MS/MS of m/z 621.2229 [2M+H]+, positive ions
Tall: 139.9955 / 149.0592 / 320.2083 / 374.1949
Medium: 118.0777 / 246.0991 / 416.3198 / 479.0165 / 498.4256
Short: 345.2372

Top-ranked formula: C16H14N4O3
Resolved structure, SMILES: CCOc1ccc(C(=O)Oc2ccc(-n3cnnn3)cc2)cc1
Identified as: 4-(1H-1,2,3,4-tetrazol-1-yl)phenyl 4-ethoxybenzoate
MS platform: Bruker timsTOF Pro 2
Collision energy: stepped 20/40/60 eV
CCS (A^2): 253.2
